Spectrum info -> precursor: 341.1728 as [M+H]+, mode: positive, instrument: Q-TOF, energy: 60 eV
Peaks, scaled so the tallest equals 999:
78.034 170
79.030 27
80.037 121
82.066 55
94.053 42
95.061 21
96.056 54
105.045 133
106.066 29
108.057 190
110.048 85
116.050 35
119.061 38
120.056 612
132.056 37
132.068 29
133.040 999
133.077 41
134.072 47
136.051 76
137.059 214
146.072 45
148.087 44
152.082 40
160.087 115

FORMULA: C17H20N6O2
GROUPS: amide, methoxy, aniline nitrogen, nitrile, pyrrolidine, pyrimidine
SMILES: COC1CC(CNC(=O)c2ccc(C#N)n2C)N(c2ccncn2)C1
NAME: 5-cyano-N-{[(2R,4R)-4-methoxy-1-(pyrimidin-4-yl)pyrrolidin-2-yl]methyl}-1-methyl-1H-pyrrole-2-carboxamide
